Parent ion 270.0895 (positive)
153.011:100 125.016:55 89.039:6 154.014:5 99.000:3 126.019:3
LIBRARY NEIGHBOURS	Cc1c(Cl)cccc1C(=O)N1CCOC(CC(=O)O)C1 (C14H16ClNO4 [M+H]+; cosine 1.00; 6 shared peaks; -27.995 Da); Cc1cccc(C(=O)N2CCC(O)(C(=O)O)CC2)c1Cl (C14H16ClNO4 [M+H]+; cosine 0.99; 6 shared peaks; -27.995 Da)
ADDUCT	[M+H]+
FORMULA	C13H16ClNO3
SMILES	Cc1cccc(C(=O)NC(C)C(C)C(=O)O)c1Cl
INSTRUMENT	Bruker timsTOF Pro 2
COLLISION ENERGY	40 eV
CCS	156.5
